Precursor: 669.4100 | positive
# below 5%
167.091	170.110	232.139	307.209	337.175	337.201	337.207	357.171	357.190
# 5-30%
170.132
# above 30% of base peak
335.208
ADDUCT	[2M+H]+
NEUTRAL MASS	334.2005
FORMULA	C17H26N4O3
PRECURSOR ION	C34H53N8O6+
RDBE	7
SMILES	CCc1noc(CC)c1CC(=O)N1CCCC(N2CCNC2=O)C1
INSTRUMENT	Bruker timsTOF Pro 2
COLLISION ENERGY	40 eV
CCS	251.4
